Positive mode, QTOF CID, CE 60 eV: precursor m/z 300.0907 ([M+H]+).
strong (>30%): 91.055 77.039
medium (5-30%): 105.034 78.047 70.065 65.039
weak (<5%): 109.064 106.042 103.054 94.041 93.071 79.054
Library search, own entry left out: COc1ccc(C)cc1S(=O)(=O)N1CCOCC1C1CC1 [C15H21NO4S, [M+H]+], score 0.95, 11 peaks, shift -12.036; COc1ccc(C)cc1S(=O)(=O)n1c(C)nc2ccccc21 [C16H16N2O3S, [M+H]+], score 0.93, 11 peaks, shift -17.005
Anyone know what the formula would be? C13H17NO5S
Best-matching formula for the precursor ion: C13H18NO5S+
Resolved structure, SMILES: COc1ccc(C)cc1S(=O)(=O)N1CCCC1C(=O)O
